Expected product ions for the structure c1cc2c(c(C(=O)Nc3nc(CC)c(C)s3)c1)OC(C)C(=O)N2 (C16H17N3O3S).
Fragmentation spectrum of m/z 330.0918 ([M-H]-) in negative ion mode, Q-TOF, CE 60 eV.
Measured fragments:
112.011	100	C4H4N2S-
118.031	51	C7H4NO-
141.048	17	C6H9N2S-
126.025	14
126.028	9
108.045	7	C6H6NO-
119.051	7	C8H7O-
186.032	6
107.062	5	C6H7N2-
147.032	3	C8H5NO2-
111.003	3	C4H3N2S-
144.044	3
141.053	3
186.072	3
114.039	3	C5H8NS-
186.065	3
CCS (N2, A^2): 182.5
